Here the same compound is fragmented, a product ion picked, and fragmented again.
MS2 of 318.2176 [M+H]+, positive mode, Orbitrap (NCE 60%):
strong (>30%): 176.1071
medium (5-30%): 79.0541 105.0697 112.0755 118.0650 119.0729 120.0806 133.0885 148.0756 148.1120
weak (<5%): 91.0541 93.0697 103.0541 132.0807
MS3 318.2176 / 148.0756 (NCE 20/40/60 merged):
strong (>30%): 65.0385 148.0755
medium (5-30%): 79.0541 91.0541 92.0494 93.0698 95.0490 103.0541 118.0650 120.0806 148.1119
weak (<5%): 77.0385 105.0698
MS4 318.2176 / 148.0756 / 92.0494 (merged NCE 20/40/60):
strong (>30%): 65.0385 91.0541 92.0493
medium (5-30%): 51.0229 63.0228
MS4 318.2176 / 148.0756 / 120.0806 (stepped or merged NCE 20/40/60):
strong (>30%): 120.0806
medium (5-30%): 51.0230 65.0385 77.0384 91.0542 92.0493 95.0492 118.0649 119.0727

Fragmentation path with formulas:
C18H28N3O2+, minus C9H18N2O gives C9H10NO+, minus C3H4O gives C6H6N+
C18H28N3O2+, minus C9H18N2O gives C9H10NO+, minus CO gives C8H10N+
Question: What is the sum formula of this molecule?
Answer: C18H27N3O2
Question: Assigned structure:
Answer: CCN(CC)c1ccc(C(=O)N2CCN3CCOCC3C2)cc1
